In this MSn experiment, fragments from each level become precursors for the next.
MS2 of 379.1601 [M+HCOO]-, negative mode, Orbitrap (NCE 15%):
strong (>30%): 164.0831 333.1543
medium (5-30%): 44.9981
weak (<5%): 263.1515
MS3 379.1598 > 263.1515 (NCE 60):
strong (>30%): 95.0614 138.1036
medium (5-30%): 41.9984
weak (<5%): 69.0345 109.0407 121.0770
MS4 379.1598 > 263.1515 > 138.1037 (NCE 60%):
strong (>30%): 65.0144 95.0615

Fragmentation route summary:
C15H22F3N4O4- -(C2H3F3O2)-> C13H19N4O2- -(C6H7NO2)-> C7H12N3-
FORMULA: C14H21F3N4O2
SMILES: Cc1cc(CC(C)NC(=O)N2CCC(O)(C(F)(F)F)CC2)n[nH]1
